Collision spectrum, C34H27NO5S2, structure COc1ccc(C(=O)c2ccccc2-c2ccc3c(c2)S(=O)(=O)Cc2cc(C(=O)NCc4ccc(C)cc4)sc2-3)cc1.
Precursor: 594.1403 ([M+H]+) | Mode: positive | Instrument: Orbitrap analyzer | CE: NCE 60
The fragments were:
• 105.070 1.00
• 79.054 0.09
• 95.049 0.07
• 103.055 0.04
